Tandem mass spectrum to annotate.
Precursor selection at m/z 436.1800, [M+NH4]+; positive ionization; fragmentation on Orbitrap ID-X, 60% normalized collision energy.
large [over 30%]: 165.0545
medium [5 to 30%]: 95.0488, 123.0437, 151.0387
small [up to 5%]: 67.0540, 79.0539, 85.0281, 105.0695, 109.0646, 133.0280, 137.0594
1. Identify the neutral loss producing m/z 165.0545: C9H21NO8
2. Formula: C18H26O11
3. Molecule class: Terpene glycosides
4. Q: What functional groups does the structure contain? ester; alcohol; methoxy; glycoside
5. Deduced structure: CC=C1C(OC2OC(CO)C(O)C(O)C2O)OC=C(C(=O)OC)C1CC(=O)OC
6. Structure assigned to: oleoside dimethyl ester
7. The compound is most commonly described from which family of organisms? Oleaceae
